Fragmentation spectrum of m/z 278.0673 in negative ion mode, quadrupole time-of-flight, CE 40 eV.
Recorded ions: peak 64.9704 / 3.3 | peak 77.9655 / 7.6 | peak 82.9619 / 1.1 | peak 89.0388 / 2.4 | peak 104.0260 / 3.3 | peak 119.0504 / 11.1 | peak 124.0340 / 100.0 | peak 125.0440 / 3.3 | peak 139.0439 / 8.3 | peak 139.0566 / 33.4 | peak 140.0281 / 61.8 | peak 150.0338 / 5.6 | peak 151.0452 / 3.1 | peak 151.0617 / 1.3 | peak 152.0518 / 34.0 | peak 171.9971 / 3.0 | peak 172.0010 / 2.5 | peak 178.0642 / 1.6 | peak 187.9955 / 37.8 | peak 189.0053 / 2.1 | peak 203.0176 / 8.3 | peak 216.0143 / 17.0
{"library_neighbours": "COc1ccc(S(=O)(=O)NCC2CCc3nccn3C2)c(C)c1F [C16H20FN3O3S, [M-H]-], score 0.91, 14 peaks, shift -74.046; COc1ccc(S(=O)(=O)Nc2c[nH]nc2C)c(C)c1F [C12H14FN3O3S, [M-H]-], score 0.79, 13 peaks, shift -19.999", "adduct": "[M-H]-", "formula": "C11H15F2NO3S", "groups": "methoxy, sulfonamide, benzene ring, aryl fluoride", "smiles": "COc1ccc(S(=O)(=O)NCCCF)c(C)c1F"}
